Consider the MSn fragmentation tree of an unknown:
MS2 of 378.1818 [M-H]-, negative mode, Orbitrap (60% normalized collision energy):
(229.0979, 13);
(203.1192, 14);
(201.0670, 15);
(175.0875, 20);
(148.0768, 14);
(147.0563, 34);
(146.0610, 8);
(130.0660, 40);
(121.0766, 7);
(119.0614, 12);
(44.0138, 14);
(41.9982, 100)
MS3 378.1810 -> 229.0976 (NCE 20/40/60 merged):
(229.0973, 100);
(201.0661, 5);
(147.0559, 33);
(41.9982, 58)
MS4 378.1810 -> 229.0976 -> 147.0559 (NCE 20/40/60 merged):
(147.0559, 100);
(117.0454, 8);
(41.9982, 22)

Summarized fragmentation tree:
C22H24N3O3- -(C9H11NO)-> C13H13N2O2- -(C5H6O)-> C8H7N2O-
Question: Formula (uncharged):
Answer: C22H25N3O3
Question: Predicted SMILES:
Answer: O=C(NCc1cccc(NC(=O)C2CCC2)c1)NC1c2ccccc2CC1O
